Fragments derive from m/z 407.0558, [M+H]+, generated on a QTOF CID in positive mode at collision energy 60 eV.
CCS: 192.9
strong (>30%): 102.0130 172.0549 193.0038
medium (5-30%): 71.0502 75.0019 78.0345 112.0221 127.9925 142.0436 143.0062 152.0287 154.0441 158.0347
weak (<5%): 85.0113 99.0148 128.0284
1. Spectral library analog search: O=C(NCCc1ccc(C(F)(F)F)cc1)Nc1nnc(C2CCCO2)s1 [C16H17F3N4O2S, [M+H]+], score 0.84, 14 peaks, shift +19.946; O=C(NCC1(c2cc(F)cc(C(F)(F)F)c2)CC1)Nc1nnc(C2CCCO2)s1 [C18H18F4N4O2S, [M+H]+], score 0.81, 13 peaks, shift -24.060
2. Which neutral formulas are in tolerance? C15H14ClF3N4O2S (+1.8 ppm), C12H11N10O3PS (+2.8 ppm), C10H20ClF4N2O4PS (-5.1 ppm), C9H19Cl2F3N4O4S (+7.2 ppm), C14H13ClF6N2O3 (-8.3 ppm); 273 CHNOPSFCl formulas within 10 ppm
3. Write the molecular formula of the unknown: C15H14ClF3N4O2S
4. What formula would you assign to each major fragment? 142.0436 C5H8N3S+; 102.0130 C2H4N3S+; 71.0502 C4H7O+
5. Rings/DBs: 9
6. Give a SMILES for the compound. O=C(NCc1ccc(Cl)c(C(F)(F)F)c1)Nc1nnc(C2CCCO2)s1
7. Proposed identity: 1-{[4-chloro-3-(trifluoromethyl)phenyl]methyl}-3-[5-(oxolan-2-yl)-1,3,4-thiadiazol-2-yl]urea
